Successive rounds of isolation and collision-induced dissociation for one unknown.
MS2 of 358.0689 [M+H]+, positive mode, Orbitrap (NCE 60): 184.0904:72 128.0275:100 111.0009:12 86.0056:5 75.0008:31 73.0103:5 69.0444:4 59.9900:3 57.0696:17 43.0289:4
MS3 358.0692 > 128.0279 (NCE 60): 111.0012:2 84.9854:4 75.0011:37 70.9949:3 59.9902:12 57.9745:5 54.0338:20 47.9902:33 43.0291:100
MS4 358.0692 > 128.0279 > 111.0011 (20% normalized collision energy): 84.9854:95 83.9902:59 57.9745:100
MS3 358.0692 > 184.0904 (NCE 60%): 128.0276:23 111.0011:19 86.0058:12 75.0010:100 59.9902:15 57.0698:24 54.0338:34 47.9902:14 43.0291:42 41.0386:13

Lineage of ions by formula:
C13H21BrN5S+ -(C9H15BrN2)-> C4H6N3S+ -(H3N)-> C4H3N2S+
C13H21BrN5S+ -(C5H7BrN2)-> C8H14N3S+
FORMULA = C13H20BrN5S
NAME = 5-[2-(4-bromo-3,5-dimethyl-1H-pyrazol-1-yl)ethyl]-N-butyl-1,3,4-thiadiazol-2-amine
SMILES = Brc1c(C)nn(CCc2nnc(NCCCC)s2)c1C
